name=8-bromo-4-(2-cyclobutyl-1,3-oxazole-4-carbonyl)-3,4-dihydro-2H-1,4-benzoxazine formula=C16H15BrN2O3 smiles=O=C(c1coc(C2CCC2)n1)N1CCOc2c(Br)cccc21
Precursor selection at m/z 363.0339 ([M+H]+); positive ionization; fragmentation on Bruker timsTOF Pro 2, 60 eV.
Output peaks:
strong (>30%): 150.0556
medium (5-30%): 77.0390 93.0579 94.0653 122.0242 122.0607 183.9401
weak (<5%): 197.9544
